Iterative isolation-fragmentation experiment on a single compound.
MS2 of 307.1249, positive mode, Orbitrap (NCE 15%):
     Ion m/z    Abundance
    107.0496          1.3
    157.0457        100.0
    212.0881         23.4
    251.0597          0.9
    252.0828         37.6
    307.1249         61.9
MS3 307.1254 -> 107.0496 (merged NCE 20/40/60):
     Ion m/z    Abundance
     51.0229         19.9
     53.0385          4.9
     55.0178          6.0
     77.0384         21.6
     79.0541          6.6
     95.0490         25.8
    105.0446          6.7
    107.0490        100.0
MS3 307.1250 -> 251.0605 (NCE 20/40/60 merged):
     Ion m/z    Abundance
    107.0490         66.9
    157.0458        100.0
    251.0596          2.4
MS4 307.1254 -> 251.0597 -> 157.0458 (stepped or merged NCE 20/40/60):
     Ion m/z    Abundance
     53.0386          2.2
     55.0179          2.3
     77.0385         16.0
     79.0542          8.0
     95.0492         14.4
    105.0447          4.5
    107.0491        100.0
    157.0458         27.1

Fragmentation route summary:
C16H17F2N2O2+ -(C9H10F2N2O)-> C7H7O+
C16H17F2N2O2+ -(CH9FO)-> C15H8FN2O+
adduct	[M+H]+
formula	C16H16F2N2O2
smiles	FC(F)Oc1ccc(CN2CC(Oc3ccncc3)C2)cc1
